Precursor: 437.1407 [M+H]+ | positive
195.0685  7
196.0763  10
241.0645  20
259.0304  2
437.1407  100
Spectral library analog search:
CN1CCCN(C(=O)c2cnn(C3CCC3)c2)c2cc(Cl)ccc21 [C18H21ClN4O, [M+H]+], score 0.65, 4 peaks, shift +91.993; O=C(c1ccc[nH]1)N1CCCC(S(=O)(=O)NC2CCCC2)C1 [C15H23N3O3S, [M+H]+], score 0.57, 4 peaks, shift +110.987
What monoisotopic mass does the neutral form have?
436.1336
Based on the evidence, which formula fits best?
C20H25ClN4O3S
Formula, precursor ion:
C20H26ClN4O3S+
Which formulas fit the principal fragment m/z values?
195.0685 C10H12ClN2+
Ring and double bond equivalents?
10
Elucidated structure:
CCN1CCCn2cc(S(=O)(=O)N3CCN(c4ccc(Cl)cc4)CC3)cc2C1=O
Annotated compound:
8-{[4-(4-CHLOROPHENYL)PIPERAZIN-1-YL]SULFONYL}-2-ETHYL-1H,2H,3H,4H,5H-PYRROLO[1,2-A][1,4]DIAZEPIN-1-ONE
Instrument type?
Orbitrap ID-X
CE:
15% (normalized)
